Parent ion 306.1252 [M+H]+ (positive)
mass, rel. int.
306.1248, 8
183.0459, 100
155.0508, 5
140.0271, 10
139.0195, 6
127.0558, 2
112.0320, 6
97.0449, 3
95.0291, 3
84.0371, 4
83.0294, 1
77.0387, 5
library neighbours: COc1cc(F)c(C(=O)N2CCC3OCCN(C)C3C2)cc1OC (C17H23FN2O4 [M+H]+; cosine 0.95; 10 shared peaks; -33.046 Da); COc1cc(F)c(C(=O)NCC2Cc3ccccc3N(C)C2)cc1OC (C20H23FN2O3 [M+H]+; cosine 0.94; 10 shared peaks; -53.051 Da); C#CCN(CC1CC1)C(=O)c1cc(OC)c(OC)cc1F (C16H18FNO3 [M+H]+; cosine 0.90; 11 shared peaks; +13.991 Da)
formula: C15H16FN3O3
precursor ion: C15H17FN3O3+
diagnostic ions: 77.0387 = phenyl
smiles: COc1cc(F)c(C(=O)N2CCc3[nH]ncc3C2)cc1OC
instrument: Bruker timsTOF Pro 2
collision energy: 20/40/60 eV combined
ccs: 170.0
